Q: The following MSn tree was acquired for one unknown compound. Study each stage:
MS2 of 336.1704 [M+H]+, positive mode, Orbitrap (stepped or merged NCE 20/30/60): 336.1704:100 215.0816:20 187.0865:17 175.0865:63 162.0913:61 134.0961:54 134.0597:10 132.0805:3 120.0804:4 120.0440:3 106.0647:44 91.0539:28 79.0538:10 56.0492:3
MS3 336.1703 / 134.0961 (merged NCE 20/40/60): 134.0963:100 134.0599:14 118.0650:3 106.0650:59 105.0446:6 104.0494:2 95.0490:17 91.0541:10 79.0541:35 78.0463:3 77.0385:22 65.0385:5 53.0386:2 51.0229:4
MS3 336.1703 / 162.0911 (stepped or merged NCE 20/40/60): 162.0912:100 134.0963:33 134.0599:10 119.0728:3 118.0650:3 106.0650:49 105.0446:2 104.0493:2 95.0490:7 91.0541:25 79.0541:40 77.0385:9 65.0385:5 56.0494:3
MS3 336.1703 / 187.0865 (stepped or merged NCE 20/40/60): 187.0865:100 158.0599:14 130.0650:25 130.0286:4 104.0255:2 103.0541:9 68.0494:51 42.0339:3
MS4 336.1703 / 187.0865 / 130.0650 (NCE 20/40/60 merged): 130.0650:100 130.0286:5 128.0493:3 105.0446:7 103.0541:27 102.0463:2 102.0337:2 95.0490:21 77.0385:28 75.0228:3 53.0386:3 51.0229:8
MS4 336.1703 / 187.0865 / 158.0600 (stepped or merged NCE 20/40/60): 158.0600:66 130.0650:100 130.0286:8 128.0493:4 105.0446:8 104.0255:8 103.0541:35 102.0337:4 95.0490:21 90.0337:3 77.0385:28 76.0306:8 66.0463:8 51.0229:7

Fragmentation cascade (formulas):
C20H22N3O2+, minus C11H10N2O2 gives C9H12N+
C20H22N3O2+, minus C10H10N2O gives C10H12NO+
C20H22N3O2+, minus C9H11NO gives C11H11N2O+, minus C2H3NO gives C9H8N+
C20H22N3O2+, minus C9H11NO gives C11H11N2O+, minus CH3N gives C10H8NO+
Give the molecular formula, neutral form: C20H21N3O2
Compound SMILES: CCc1nc(OCC(=O)N(CC)c2ccccc2)c2ccccc2n1
